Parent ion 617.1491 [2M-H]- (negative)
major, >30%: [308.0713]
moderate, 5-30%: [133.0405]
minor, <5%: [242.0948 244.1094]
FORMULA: C13H15N3O4S
FRAGMENTS: 308.0713 C13H14N3O4S-; 242.0948 C13H12N3O2-; 133.0405 C7H5N2O-
RDBE: 8
SMILES: O=C(NCC1CCS(=O)(=O)C1)c1cc(-c2ccco2)[nH]n1
INSTRUMENT: Bruker timsTOF Pro 2
COLLISION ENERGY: 40 eV
CCS: 243.1
